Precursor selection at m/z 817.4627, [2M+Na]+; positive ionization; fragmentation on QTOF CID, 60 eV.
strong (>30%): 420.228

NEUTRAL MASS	397.2365
FORMULA	C23H31N3O3
